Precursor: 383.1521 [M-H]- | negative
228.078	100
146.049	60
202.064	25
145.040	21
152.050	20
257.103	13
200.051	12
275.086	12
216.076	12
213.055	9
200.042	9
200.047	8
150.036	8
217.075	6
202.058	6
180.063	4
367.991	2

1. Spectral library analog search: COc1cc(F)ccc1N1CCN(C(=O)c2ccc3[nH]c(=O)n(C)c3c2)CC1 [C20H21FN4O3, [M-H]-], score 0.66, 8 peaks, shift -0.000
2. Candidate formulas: C16H20N10S (+0.2 ppm), C18H23F3N4S (-0.5 ppm), C20H21FN4O3 (-1.0 ppm), C16H25FN6S2 (+7.2 ppm); 100 CHNOPSFCl formulas within 10 ppm
3. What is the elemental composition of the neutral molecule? C20H21FN4O3
4. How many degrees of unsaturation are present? 12
5. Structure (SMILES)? COc1cc(N2CCN(C(=O)c3ccc4c(c3)[nH]c(=O)n4C)CC2)ccc1F
6. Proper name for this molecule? 5-[4-(4-fluoro-3-methoxyphenyl)piperazine-1-carbonyl]-1-methyl-2,3-dihydro-1H-1,3-benzodiazol-2-one
7. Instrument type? Bruker timsTOF Pro 2
8. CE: 60 eV
9. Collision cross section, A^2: 216.0
